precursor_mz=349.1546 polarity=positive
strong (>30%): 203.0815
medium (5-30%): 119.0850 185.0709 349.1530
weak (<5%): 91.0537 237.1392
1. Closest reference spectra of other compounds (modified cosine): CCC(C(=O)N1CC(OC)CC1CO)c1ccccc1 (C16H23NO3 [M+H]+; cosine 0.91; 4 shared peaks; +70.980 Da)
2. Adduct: [M+H]+
3. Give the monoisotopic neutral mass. 348.1474
4. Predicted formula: C21H20N2O3
5. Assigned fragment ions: 203.0815 C11H11N2O2+, 185.0709 C11H9N2O+, 119.0850 C9H11+, 91.0537 C7H7+
6. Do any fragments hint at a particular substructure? 91.0537 = benzyl/tropylium
7. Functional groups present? amide; benzene ring; furan
8. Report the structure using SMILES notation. CCC(C(=O)Nc1ccccc1NC(=O)c1ccco1)c1ccccc1
9. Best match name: N-{2-[(2-phenylbutanoyl)amino]phenyl}-2-furamide
10. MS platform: Orbitrap ID-X
11. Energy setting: NCE 15
